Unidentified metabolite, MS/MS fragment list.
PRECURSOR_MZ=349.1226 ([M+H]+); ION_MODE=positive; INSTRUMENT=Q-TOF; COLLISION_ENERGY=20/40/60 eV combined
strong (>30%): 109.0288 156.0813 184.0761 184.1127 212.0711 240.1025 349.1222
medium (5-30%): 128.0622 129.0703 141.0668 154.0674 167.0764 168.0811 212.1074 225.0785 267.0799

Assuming [M+H]+, subtracting the adduct gives 349.1226 - 1.0073 = 348.1153 Da for the neutral.
Mass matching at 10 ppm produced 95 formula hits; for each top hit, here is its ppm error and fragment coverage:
C17H18ClFN4O 0.0 ppm, 95%
C16H18FN4O2P +0.5 ppm, 97%
C10H17F5N6S -0.7 ppm, 84%
C15H14F2N6O2 +2.0 ppm, 94%
C17H20N2O4S +2.7 ppm, 100%
Taking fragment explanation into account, C17H20N2O4S ranks highest (+2.7 ppm; RDBE 9).
Diagnostic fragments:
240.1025 C15H14NO2+, loss of C2H7NO2S
212.0711 C13H10NO2+, loss of C4H11NO2S
184.1127 C13H14N+, loss of C4H7NO4S
184.0761 C12H10NO+, loss of C5H11NO3S
156.0813 C11H10N+, loss of C6H11NO4S
Fragment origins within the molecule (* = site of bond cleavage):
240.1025 *c1ccc2c(c1)N(C(=O)c1occc1C)CCC2
This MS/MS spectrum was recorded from Cc1ccoc1C(=O)N1CCCc2ccc(S(=O)(=O)N(C)C)cc21, which has the formula C17H20N2O4S.
